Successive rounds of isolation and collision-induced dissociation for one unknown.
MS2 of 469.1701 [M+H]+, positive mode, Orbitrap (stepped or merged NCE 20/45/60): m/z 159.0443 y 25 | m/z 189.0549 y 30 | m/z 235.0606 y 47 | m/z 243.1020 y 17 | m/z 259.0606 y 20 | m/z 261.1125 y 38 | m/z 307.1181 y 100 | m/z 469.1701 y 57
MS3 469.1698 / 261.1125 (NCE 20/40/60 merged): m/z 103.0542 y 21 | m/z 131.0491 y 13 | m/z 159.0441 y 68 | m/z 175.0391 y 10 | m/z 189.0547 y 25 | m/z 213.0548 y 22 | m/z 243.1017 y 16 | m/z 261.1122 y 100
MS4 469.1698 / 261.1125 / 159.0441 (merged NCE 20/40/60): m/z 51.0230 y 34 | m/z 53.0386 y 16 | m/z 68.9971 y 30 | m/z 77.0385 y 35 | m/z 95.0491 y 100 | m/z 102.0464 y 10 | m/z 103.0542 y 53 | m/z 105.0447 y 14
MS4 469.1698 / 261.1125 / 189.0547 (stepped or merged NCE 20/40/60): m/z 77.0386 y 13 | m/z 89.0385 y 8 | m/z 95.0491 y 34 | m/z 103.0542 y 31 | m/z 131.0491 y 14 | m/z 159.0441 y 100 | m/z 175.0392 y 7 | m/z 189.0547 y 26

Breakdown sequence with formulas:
C22H29O11+, minus C7H12O7 gives C15H17O4+, minus C5H10O2 gives C10H7O2+
C22H29O11+, minus C7H12O7 gives C15H17O4+, minus C4H8O gives C11H9O3+
Q: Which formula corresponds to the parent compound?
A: C22H28O11
Q: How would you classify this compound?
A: Benzopyrans / 1-benzopyrans
Q: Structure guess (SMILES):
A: COc1c2c(cc3oc(COC4OC(CO)C(O)C(O)C4O)cc(=O)c13)OC(C(C)(C)O)C2
Q: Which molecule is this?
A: Prim-O-glucosylcimifugin
Q: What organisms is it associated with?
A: Saposhnikovia divaricata
